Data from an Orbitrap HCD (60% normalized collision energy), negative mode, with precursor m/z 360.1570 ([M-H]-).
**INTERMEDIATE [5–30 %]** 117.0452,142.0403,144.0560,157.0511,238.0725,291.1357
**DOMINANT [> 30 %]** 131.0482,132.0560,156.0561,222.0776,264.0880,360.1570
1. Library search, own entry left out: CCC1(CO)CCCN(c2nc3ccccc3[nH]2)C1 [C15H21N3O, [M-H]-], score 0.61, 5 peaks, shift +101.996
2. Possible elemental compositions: C13H26F3N3O3S (-1.2 ppm), C19H19N7O (-2.3 ppm), C16H28FN3OS2 (-4.2 ppm); 31 CHNOPSFCl formulas within 5 ppm
3. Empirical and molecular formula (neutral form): C19H19N7O
4. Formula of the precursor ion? C19H18N7O-
5. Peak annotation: 264.0880 C14H10N5O-; 222.0776 C12H8N5-; 131.0482 C7H5N3-
6. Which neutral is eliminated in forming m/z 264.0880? C5H8N2
7. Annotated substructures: lactam; benzene ring; imidazole; pyrazole
8. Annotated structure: CCn1cc(C2CC(=O)Nc3c2c(C)nn3-c2nc3ccccc3[nH]2)cn1
9. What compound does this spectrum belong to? 1-(1H-1,3-BENZODIAZOL-2-YL)-4-(1-ETHYL-1H-PYRAZOL-4-YL)-3-METHYL-1H,4H,5H,6H,7H-PYRAZOLO[3,4-B]PYRIDIN-6-ONE
